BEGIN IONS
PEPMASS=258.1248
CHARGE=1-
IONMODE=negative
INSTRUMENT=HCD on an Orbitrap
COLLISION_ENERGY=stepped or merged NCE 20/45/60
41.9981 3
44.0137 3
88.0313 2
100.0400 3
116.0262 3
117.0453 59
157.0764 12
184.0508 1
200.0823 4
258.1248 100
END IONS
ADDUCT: [M-H]-
NEUTRAL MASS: 259.1321
FORMULA: C14H17N3O2
FRAGMENTS: 200.0823 C11H10N3O-, 117.0453 C7H5N2-, 44.0137 CH2NO-
DIAGNOSTIC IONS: 41.9981 = cyanate
GROUPS: amide; benzene ring; pyrazole
SMILES: C1COC(C)CN(C(=O)c2n[nH]c3ccccc23)C1
